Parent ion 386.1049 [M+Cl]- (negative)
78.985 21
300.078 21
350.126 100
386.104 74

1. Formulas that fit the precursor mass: C9H24Cl2FN7O2 (+0.7 ppm), C15H21N5O3S (-2.9 ppm), C16H27Cl2NO3 (-3.7 ppm), C15H18F5N3O (-4.3 ppm), C15H26FNO3S2 (+4.8 ppm); 32 CHNOPSFCl formulas within 5 ppm
2. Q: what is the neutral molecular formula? C15H21N5O3S
3. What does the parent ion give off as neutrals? ClH (hydrogen chloride) to 350.126
4. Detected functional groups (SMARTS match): amide, sulfonamide, pyridine, pyrazole
5. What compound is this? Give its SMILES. Cc1cc(-c2ccncc2)nn1CCNC(=O)CN(C)S(C)(=O)=O
6. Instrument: Orbitrap ID-X
7. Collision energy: 15% (normalized)
